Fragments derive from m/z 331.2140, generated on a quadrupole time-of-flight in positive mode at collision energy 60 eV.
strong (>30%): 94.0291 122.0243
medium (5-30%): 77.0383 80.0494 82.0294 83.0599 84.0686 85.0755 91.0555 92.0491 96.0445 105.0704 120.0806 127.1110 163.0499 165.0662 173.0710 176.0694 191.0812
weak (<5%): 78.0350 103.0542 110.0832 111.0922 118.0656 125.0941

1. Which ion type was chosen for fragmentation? [M+H]+
2. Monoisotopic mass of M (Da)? 330.2056
3. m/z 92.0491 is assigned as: C6H6N+
4. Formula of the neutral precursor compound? C18H26N4O2
5. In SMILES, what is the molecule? O=C(c1ccnc(OC2CCC2)c1)N1CCC(N2CCNCC2)C1
